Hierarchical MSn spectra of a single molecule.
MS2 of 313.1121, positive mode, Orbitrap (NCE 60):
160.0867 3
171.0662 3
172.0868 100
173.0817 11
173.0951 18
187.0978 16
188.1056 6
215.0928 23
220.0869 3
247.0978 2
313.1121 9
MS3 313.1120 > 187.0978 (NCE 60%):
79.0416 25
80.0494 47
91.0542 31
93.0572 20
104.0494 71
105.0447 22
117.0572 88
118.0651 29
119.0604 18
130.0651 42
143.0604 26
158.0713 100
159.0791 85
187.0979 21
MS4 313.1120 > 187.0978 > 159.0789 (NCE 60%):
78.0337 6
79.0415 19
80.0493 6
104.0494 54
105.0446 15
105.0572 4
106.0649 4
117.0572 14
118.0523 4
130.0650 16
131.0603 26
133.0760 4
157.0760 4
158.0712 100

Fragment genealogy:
C16H17N4OS+ -(C6H6OS)-> C10H11N4+ -(CH2N)-> C9H9N3+
{"adduct": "[M+H]+", "formula": "C16H16N4OS", "smiles": "n1(C)nc(-c2ccncc2)cc1CNC(=O)Cc1cccs1"}
